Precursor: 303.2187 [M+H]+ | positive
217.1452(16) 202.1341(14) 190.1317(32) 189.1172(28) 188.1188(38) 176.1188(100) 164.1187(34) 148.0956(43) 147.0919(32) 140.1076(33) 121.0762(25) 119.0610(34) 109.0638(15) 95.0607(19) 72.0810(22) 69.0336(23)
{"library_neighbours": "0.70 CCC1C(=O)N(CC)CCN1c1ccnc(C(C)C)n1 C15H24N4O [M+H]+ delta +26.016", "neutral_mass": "302.2107", "formula": "C17H26N4O", "groups": "lactam; piperazine; pyrimidine", "name": "4-(2-cyclopentylpyrimidin-4-yl)-1,3-diethylpiperazin-2-one", "smiles": "CCC1C(=O)N(CC)CCN1c1ccnc(C2CCCC2)n1", "instrument": "Bruker timsTOF Pro 2", "collision_energy": "60 eV", "ccs": "179.0"}
